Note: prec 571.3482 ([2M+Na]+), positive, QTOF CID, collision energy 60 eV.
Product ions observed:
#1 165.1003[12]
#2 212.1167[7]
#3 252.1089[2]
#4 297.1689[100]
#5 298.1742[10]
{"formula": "C15H22N4O", "fragments": "297.1689 C15H22N4NaO+, 212.1167 C11H15N3Na+, 165.1003 C7H14N2NaO+", "smiles": "c1cccc2nc(C(C)(C)NC(=O)CN(C)C)n(C)c12"}
